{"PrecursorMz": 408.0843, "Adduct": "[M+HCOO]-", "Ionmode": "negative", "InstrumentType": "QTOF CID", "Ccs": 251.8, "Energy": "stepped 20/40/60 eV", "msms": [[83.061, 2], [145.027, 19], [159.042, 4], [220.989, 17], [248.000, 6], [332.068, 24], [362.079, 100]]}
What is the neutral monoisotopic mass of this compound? 363.0864. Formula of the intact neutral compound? C14H16F3N3O3S. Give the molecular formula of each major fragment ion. 362.079 C14H15F3N3O3S-; 332.068 C13H13F3N3O2S-; 220.989 C8H4F3O2S-. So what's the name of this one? (4-propyl-5-{[2-(trifluoromethyl)phenyl]methanesulfonyl}-4H-1,2,4-triazol-3-yl)methanol. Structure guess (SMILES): CCCn1c(CO)nnc1S(=O)(=O)Cc1ccccc1C(F)(F)F.
